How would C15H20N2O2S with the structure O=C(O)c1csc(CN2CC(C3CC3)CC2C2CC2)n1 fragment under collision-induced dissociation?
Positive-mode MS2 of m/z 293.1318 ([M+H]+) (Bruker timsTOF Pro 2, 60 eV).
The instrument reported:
above 30% of base peak | 77.0392 [C6H5+] 79.0549 [C6H7+] 81.0705 [C6H9+] 91.0549 [C7H7+]
5-30% | 67.0549 [C5H7+] 80.0502 [C5H6N+] 82.0659 [C5H8N+] 93.0579 [C6H7N+] 93.0703 [C7H9+] 94.0657 [C6H8N+] 105.0708 [C8H9+] 108.0812 [C7H10N+] 111.9856 [C4H2NOS+] 122.0970 [C8H12N+] 134.0972 [C9H12N+] 164.1435 [C11H18N+]
